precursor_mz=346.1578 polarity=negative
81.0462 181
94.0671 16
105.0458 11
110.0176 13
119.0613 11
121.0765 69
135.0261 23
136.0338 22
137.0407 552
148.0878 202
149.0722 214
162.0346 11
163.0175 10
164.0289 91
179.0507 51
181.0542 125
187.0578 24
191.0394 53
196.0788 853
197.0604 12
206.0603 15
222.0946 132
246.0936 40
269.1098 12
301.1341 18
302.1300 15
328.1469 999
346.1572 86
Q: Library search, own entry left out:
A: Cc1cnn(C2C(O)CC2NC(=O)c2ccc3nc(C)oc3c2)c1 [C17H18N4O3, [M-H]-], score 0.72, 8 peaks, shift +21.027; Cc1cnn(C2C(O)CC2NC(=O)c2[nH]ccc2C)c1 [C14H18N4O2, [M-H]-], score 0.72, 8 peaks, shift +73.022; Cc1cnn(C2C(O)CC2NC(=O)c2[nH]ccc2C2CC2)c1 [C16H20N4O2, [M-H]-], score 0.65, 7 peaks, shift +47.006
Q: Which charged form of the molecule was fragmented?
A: [M-H]-
Q: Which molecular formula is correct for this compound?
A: C18H22FN3O3
Q: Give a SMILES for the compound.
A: COc1ccc(CCC(=O)NC2CC(O)C2n2cc(C)cn2)cc1F
Q: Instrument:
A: Bruker timsTOF Pro 2
Q: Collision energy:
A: stepped 20/40/60 eV
Q: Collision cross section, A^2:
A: 181.9
